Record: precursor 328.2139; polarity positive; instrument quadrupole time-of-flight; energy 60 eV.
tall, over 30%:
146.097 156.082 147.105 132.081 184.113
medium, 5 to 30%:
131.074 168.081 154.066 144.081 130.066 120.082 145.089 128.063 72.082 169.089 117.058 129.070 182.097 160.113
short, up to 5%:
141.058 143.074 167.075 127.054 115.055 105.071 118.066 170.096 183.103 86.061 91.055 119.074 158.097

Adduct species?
[M+H]+
Proposed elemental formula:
C18H25N5O
What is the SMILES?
c12ccc(C)cc1CCCN2Cc1cn(CC(=O)N(C)CC)nn1
